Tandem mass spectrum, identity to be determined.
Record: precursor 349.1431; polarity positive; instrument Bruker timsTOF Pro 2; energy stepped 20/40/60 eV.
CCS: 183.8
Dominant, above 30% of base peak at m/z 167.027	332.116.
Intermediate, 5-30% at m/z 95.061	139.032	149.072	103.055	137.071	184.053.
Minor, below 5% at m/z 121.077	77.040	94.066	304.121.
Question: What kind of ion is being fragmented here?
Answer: [M+H]+
Question: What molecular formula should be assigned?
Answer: C17H21ClN4O2
Question: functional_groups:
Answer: amide, benzene ring, pyrazole, aryl chloride
Question: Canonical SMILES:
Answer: Cc1cc(Cl)c(C(=O)NCC(Cc2cnn(C)c2)C(N)=O)cc1C
